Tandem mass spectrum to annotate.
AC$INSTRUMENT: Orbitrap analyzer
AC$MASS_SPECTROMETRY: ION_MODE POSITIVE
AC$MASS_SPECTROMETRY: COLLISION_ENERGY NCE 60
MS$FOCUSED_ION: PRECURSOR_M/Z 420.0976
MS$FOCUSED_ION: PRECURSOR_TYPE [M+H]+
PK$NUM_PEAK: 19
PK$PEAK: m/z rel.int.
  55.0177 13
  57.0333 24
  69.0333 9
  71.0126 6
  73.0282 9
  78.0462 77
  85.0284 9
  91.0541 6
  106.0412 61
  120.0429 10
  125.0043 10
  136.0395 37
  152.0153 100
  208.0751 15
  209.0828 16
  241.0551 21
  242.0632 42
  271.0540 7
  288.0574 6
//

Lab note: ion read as [M+H]+, so M = 420.0976 - 1.0073 = 419.0903 Da.
Mass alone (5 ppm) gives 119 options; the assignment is C17H17N5O6S, error +0.9 ppm, RDBE 12.
The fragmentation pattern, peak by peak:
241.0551 C12H9N4S+, loss of C5H9NO6
152.0153 C5H4N4S+, loss of C12H14NO6
136.0395 C7H6NO2+, loss of C10H12N4O4S
106.0412 C7H6O+, loss of C10H12N5O5S
78.0462 C6H6+, loss of C11H12N5O6S
57.0333 C3H5O+, loss of C14H13N5O5S
55.0177 C3H3O+, loss of C14H15N5O5S
To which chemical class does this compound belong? Nucleosides, nucleotides, and analogues > Purine nucleosides
Formula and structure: C17H17N5O6S; C1(O)C(CO)OC(n2cnc3c(SCc4ccc([N+](=O)[O-])cc4)ncnc32)C1O
